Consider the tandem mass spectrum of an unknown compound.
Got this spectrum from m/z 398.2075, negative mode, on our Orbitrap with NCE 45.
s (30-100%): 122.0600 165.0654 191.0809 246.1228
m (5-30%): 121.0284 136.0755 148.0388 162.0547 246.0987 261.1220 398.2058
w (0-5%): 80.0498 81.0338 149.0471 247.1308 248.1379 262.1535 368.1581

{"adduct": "[M-H]-", "formula": "C22H29N3O4", "smiles": "COc1ccc(CN2CCC(NC(=O)c3c(C)cc(C)[nH]c3=O)CC2)cc1OC", "name": "EiM08-38956"}
